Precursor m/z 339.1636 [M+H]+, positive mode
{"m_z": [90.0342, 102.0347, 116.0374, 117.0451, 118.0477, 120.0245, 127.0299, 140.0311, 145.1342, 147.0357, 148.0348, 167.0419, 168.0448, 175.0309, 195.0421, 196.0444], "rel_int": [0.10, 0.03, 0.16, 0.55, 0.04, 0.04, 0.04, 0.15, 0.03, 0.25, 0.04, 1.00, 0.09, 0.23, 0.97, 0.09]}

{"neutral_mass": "338.1554", "candidate_formulas": "C16H20F2N4O2 (+2.6 ppm), C16H29ClFO2P (-4.3 ppm), C13H24ClF5N2 (+4.5 ppm), C15H30O4S2 (-6.6 ppm); 45 CHNOPSFCl formulas within 10 ppm", "formula": "C16H20F2N4O2", "fragments": "167.0419 C8H5F2N2+, 147.0357 C8H4FN2+, 117.0451 C7H5N2+", "groups": "amide, alcohol, tertiary amine, benzene ring, piperazine, imidazole", "smiles": "CC1CN(CCO)CCN1C(=O)c1ccc2[nH]c(C(F)F)nc2c1", "name": "2-{4-[2-(difluoromethyl)-1H-1,3-benzodiazole-5-carbonyl]-3-methylpiperazin-1-yl}ethan-1-ol", "instrument": "Bruker timsTOF Pro 2", "collision_energy": "60 eV", "ccs": "186.9"}
